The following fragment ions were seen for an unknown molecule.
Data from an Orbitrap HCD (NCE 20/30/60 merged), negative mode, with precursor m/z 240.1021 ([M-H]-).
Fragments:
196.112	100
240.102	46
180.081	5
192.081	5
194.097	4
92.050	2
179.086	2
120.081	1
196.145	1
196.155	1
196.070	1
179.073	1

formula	C15H15NO2
smiles	Cc1cccc(Nc2ccccc2C(=O)O)c1C
name	mefenamic acid
